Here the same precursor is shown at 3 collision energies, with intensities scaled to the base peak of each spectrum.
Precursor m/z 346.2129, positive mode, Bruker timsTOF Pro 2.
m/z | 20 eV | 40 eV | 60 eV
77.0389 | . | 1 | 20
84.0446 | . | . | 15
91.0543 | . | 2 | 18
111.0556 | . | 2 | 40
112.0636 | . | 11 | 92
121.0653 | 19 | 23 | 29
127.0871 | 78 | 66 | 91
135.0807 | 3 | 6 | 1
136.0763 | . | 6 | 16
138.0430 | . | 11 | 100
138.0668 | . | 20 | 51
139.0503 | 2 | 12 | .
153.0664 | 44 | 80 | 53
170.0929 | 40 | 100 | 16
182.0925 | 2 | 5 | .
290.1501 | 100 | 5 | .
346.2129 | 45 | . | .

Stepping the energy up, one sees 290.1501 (C15H20N3O3+) lose its lead to 138.0430 (C6H6N2O2+).
ADDUCT: [M+H]+
FRAGMENTS: 290.1501 C15H20N3O3+; 170.0929 C7H12N3O2+; 153.0664 C7H9N2O2+; 139.0503 C6H7N2O2+; 138.0668 C6H8N3O+; 138.0430 C6H6N2O2+; 136.0763 C8H10NO+; 127.0871 C6H11N2O+
FORMULA: C19H27N3O3
SMILES: Cc1nn(C)c(OC)c1C(=O)NCc1ccc(C)cc1OC(C)(C)C
